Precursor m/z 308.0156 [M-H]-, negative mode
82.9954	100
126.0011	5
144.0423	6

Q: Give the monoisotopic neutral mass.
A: 309.0226
Q: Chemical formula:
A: C14H12ClNO3S
Q: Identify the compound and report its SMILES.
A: O=C(O)CC(NC(=O)c1ccsc1)c1ccccc1Cl
Q: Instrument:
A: Bruker timsTOF Pro 2
Q: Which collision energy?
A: 60 eV
Q: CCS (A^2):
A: 171.2
